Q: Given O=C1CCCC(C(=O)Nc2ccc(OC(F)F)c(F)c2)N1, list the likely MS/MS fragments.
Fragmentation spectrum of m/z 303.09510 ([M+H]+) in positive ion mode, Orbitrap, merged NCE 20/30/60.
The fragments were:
- BIG PEAKS (>30%): 55.01758 [C3H3O+]; 98.05978 [C5H8NO+]
- MID-SIZE PEAKS (5-30%): 70.06477 [C4H8N+]; 303.09515 [C13H14F3N2O3+]
- SMALL PEAKS (<5%): 55.05394 [C4H7+]; 63.02162
